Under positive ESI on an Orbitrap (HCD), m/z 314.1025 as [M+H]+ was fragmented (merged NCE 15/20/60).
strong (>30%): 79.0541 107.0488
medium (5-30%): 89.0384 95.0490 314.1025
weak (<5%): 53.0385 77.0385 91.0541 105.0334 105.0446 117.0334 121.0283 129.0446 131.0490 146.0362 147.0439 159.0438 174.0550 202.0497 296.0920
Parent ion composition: C17H16NO5+
Formula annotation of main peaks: 296.0920 C17H14NO4+; 202.0497 C11H8NO3+; 147.0439 C9H7O2+; 131.0490 C9H7O+; 107.0488 C7H7O+; 95.0490 C6H7O+; 89.0384 C7H5+; 79.0541 C6H7+
Formula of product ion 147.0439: C9H7O2+
What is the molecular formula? C17H15NO5
Canonical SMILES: O=C(NCCC(O)c1ccco1)c1cc(=O)c2ccccc2o1
